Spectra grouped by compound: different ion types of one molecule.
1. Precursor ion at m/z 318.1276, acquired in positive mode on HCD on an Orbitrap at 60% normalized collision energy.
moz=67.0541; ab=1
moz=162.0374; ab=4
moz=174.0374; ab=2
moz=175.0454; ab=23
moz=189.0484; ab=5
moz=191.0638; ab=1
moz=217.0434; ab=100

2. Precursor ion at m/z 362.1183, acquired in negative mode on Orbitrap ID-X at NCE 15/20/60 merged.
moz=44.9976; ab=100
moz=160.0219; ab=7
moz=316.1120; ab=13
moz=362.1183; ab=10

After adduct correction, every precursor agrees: 317.1203 from 318.1276 as [M+H]+; 317.1201 from 362.1183 as [M+HCOO]-.
{"formula": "C16H19N3O2S", "fragments": "from the [M+HCOO]- precursor, 316.1120 C16H18N3O2S-, 160.0219 C9H6NS-", "smiles": "O=C(NCc1ccnc(-c2cccs2)c1)NC1CCOCC1"}
